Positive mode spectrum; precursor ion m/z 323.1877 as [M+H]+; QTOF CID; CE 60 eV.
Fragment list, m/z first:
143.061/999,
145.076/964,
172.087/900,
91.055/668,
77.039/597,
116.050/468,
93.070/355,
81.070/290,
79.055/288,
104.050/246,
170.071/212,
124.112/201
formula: C19H22N4O
smiles: O=C(CC1CC2CCC(C1)N2)Nc1cnc(-c2ccccc2)nc1
